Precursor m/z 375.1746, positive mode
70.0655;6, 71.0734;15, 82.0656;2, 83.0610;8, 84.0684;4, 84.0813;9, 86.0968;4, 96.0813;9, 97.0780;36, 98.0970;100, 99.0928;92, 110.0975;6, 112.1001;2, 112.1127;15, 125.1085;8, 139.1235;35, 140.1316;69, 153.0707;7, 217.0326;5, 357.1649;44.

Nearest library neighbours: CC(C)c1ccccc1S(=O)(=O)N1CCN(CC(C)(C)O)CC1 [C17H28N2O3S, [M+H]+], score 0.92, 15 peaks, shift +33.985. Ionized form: [M+H]+. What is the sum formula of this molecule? C20H26N2O3S. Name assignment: 1-(4-{[1,1'-biphenyl]-2-sulfonyl}piperazin-1-yl)-2-methylpropan-2-ol. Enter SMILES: CC(C)(O)CN1CCN(S(=O)(=O)c2ccccc2-c2ccccc2)CC1. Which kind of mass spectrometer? Bruker timsTOF Pro 2. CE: 40 eV. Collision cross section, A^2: 187.0.
